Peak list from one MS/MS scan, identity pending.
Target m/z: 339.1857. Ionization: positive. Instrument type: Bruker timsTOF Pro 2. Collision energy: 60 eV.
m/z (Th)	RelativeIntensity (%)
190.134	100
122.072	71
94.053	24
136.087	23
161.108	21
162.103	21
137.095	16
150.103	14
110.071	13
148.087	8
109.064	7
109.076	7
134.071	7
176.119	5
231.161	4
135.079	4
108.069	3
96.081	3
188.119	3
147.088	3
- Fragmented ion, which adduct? [M+H]+
- Computed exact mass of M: 338.1776
- The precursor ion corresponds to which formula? C16H27N4O2S+
- Annotate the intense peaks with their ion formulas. 190.134 C11H16N3+, 161.108 C10H13N2+, 136.087 C7H10N3+, 122.072 C6H8N3+, 94.053 C5H6N2+
- What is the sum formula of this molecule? C16H26N4O2S
- Tentative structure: Cc1cc(N2CCCC(N(C3CCC3)S(C)(=O)=O)CC2)ncn1
